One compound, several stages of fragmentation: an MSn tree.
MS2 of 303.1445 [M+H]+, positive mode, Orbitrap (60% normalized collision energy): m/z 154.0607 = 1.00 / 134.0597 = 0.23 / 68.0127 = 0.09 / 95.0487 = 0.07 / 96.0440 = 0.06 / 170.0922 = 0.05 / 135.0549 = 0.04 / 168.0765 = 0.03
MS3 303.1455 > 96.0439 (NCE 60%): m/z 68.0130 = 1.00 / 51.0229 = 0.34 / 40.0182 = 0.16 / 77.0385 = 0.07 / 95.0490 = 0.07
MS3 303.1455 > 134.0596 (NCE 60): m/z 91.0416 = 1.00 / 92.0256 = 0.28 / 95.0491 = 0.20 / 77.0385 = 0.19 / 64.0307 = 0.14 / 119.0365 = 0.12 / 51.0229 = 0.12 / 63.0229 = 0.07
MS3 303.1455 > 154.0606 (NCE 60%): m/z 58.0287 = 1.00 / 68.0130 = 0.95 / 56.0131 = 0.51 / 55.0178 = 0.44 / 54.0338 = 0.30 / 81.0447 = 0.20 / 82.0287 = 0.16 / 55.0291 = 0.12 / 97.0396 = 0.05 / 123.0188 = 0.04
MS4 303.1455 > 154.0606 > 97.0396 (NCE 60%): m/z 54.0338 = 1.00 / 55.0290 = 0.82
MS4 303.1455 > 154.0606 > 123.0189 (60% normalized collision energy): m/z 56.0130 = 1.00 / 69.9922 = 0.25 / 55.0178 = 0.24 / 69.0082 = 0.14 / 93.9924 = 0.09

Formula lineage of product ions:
C15H19N4O3+ -(C7H11N3O2)-> C8H8NO+
C15H19N4O3+ -(C9H11NO)-> C6H8N3O2+ -(C2H3NO)-> C4H5N2O+
C15H19N4O3+ -(C9H11NO)-> C6H8N3O2+ -(CH5N)-> C5H3N2O2+
formula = C15H18N4O3
smiles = CCN(N=Cc1ccc(OC)cc1)c1cc(=O)n(C)c(=O)[nH]1
